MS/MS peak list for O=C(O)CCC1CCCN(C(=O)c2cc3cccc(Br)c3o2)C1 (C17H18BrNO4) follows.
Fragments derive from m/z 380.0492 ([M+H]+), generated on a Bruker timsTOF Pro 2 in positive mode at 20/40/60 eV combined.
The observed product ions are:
intense, over 30%: [222.9394 [C9H4BrO2+]]
moderate, 5 to 30%: [166.9495 [C7H4Br+] 318.0126 [C15H13BrNO2+] 362.0389 [C17H17BrNO3+] 380.0493 [C17H19BrNO4+]]
CCS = 177.4
